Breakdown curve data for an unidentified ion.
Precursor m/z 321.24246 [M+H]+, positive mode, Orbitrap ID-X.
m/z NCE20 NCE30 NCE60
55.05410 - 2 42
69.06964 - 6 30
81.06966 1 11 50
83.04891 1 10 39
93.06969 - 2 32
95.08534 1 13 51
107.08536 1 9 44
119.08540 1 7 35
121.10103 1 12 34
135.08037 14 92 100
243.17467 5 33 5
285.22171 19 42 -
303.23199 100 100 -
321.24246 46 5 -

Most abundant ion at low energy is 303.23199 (C20H31O2+); at high energy it is 135.08037 (C9H11O+).
Question: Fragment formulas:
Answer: 303.23199 C20H31O2+; 285.22171 C20H29O+; 243.17467 C17H23O+; 135.08037 C9H11O+; 121.10103 C9H13+; 119.08540 C9H11+; 107.08536 C8H11+; 95.08534 C7H11+
Question: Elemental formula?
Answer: C20H32O3
Question: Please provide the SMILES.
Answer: CC1=CC(=O)CC2C1(C)CCC(C)C2(C)CCC(C)CC(=O)O
Question: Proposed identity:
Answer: DITERPENE DERIV 329
